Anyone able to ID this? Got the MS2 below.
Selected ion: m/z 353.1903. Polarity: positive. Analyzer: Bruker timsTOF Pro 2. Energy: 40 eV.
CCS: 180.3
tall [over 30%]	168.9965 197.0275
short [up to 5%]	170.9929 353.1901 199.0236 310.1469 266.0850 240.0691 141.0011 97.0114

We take [M+H]+, so the intact neutral weighs 353.1903 - 1.0073 = 352.1830 Da.
Candidates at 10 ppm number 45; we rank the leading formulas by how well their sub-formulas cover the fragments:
C11H28N8OS2 +0.8 ppm, 95%
C18H28N2O3S +2.7 ppm, 95%
C16H30F2N2S2 +3.3 ppm, 95%
C14H28N2O8 -4.4 ppm, 95%
The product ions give C18H28N2O3S and C14H28N2O8 the same support; formula: C18H28N2O3S (+2.7 ppm, RDBE 6).
Candidate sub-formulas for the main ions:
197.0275 C9H9O3S+, loss of C9H20N2
168.9965 C7H5O3S+, loss of C11H24N2
Match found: C18H28N2O3S / CCS(=O)(=O)c1ccccc1C(=O)N1CCN(CCC(C)C)CC1
